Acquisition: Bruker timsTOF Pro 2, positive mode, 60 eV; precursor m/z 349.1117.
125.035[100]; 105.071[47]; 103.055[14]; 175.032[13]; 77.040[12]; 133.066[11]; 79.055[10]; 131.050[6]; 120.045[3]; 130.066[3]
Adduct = [M+H]+
Formula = C16H14F2N4O3
Smiles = c1(-c2nc(C3CCOc4ccccc43)no2)cc(OC(F)F)n(C)n1
